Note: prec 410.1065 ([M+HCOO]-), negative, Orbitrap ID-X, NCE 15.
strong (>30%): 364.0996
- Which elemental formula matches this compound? C21H19NO3S
- Deduce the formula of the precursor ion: C22H20NO5S-
- Give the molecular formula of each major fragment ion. 364.0996 C21H18NO3S-
- Functional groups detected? amide; ketone; benzene ring; thiophene
- Canonical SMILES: Cc1ccc(C(=O)COc2cccc(NC(=O)c3cccs3)c2)cc1C
